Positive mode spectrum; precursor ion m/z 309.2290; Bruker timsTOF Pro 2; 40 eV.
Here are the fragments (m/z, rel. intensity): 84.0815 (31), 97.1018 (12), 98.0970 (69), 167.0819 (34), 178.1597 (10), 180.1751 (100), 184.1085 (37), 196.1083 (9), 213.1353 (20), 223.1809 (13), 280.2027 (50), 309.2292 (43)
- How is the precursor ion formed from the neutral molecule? [M+H]+
- Elemental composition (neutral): C16H28N4O2
- Structural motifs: amide, tertiary amine, urea, piperidine
- What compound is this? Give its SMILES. O=C1NCC(C(=O)NC2CCN(CC3CCCCC3)CC2)N1
